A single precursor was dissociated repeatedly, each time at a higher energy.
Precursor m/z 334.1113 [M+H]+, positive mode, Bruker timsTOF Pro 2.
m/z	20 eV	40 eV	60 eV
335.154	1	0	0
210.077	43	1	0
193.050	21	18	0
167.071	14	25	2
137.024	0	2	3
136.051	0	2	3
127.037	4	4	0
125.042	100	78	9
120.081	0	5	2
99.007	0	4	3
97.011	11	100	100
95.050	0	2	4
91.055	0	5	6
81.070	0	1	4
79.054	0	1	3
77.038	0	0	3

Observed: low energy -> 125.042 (C7H9S+) base peak; high energy -> 97.011 (C5H5S+) base peak.
1. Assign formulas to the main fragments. 210.077 C10H12NO4+; 193.050 C10H9O4+; 167.071 C9H11O3+; 125.042 C7H9S+; 97.011 C5H5S+
2. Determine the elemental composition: C17H19NO4S
3. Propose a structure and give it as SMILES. C(C)C(NC(=O)c1cc(OC)c2c(c1)OCCO2)c1cccs1
